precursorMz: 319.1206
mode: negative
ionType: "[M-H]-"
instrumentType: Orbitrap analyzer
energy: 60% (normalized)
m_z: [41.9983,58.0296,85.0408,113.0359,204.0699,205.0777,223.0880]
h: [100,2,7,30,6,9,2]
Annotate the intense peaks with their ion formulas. 205.0777 C14H9N2-, 204.0699 C14H8N2-, 113.0359 C4H5N2O2-, 85.0408 C3H5N2O-, 41.9983 CNO-. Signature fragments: 41.9983 = cyanate. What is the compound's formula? C18H16N4O2. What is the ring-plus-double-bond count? 13. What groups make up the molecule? amide; benzene ring; pyridine. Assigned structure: CNC(=O)CNC(=O)c1cc(-c2ccccn2)nc2ccccc12.
